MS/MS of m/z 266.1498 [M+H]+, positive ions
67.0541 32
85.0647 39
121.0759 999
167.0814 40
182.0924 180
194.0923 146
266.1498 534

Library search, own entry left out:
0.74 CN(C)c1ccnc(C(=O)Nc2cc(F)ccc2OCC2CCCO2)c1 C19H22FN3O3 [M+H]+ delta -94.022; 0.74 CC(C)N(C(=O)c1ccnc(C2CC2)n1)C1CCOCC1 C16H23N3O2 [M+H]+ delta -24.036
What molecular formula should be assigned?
C13H19N3O3
Key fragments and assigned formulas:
194.0923 C9H12N3O2+, 182.0924 C8H12N3O2+, 121.0759 C7H9N2+, 85.0647 C5H9O+, 67.0541 C5H7+
SMILES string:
O=C(NOC1CCOCC1)C1CCCc2ccnn21
Instrument:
Orbitrap ID-X
Energy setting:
20% (normalized)
